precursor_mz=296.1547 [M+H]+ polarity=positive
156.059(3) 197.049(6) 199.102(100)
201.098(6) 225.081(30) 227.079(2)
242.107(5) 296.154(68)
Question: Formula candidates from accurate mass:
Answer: C13H21N5OS (+2.5 ppm), C12H26ClN3OS (-3.7 ppm), C12H25NO5S (+7.0 ppm); 19 CHNOPSFCl formulas within 10 ppm
Question: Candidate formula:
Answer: C13H21N5OS
Question: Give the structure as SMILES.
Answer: Cc1nsc(N2CCCN(C(=O)NCC3CC3)CC2)n1
Question: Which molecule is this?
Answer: N-(cyclopropylmethyl)-4-(3-methyl-1,2,4-thiadiazol-5-yl)-1,4-diazepane-1-carboxamide
Question: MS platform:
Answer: Bruker timsTOF Pro 2
Question: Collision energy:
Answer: 20 eV
Question: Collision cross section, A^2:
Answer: 162.8
